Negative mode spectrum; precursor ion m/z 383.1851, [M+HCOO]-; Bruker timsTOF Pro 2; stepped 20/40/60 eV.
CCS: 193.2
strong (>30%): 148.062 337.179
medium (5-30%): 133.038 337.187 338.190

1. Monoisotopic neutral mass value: 338.1855
2. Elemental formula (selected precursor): C19H23N6O3-
3. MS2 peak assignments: 338.190 C18H22N6O-; 337.179 C18H21N6O-; 148.062 C6H6N5-
4. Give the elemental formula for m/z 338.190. C18H22N6O-
5. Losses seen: CH2O2 (formic acid from the adduct) to 337.179
6. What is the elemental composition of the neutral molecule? C18H22N6O
7. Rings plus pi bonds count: 11
8. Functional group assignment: alcohol; tertiary amine; aniline nitrogen; benzene ring; pyrrolidine; pyrazole; pyrimidine
9. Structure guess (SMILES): Cn1ncc2c(NCc3ccccc3CN3CCC(O)C3)ncnc21
